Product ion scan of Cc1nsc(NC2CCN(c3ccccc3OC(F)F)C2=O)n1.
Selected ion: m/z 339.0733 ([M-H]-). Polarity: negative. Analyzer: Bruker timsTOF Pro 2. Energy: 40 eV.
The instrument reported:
30-100%: 198.067 216.078
5-30%: 67.031 95.026 108.046 114.013 118.030 126.996 134.025 140.028 168.023 174.056 189.067 271.066 289.077
0-5%: 108.034 140.004 226.062 266.076
CCS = 176.0
